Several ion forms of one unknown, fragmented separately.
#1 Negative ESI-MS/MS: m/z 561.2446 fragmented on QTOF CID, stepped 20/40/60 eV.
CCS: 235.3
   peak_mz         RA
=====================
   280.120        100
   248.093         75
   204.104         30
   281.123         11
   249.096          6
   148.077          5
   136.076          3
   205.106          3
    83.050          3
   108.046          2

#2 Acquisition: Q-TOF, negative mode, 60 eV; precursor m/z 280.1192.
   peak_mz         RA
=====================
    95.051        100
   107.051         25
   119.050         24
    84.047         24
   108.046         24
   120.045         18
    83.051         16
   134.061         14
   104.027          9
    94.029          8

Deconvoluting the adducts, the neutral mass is 281.1259 from 561.2446 as [2M-H]-; 281.1265 from 280.1192 as [M-H]-.
Formula	C14H19NO5
Fragments	from the [2M-H]- precursor, 280.120 C14H18NO5-; 248.093 C13H14NO4-; 204.104 C12H14NO2-; 148.077 C9H10NO-; 136.076 C8H10NO-
Smiles	CCc1ccc(C(COC)NC(=O)C2CC2C(=O)O)o1
